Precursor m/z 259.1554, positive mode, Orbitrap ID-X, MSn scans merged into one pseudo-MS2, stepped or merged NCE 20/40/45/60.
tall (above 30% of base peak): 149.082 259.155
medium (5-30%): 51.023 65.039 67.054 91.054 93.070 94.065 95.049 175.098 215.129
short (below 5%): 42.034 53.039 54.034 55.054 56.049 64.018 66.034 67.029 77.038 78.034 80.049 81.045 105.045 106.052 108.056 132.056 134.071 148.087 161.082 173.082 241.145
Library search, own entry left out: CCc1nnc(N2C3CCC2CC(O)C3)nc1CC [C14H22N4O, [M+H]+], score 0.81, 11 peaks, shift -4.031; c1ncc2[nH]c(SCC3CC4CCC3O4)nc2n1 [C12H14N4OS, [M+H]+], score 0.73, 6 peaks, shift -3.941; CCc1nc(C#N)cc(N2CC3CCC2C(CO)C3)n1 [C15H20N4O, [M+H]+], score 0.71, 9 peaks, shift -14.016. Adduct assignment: [M+H]+. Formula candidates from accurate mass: C14H18N4O (+0.2 ppm), C6H20ClFN8 (-0.9 ppm), C14H26S2 (+2.1 ppm); 4 CHNOPSFCl formulas within 5 ppm. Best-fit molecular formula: C14H18N4O. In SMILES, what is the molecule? Cc1nnc(N2C3CCC2CC(O)C3)c(C#N)c1C.
